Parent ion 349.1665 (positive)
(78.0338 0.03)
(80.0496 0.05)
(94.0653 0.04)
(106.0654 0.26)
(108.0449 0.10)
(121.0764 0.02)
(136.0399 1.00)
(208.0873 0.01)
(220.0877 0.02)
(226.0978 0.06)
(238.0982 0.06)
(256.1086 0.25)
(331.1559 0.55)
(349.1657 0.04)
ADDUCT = [M+H]+
FORMULA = C20H20N4O2
FRAGMENTS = 331.1559 C20H19N4O+, 256.1086 C14H14N3O2+, 238.0982 C14H12N3O+, 226.0978 C13H12N3O+, 136.0399 C7H6NO2+, 108.0449 C6H6NO+, 106.0654 C7H8N+, 80.0496 C5H6N+
SMILES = Cc1ccc(C(=O)Nc2ccccc2NCCc2ccccn2)c(=O)[nH]1
NAME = 6-methyl-2-oxo-N-(2-{[2-(pyridin-2-yl)ethyl]amino}phenyl)-1,2-dihydropyridine-3-carboxamide
INSTRUMENT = Bruker timsTOF Pro 2
COLLISION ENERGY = 20/40/60 eV combined
CCS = 182.5
